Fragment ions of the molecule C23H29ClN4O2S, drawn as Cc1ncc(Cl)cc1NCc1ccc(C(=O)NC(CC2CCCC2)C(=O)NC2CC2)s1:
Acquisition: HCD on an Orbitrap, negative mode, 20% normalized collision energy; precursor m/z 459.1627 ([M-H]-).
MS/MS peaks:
strong (>30%): 221.1288
medium (5-30%): 237.0249 305.1323 459.1635
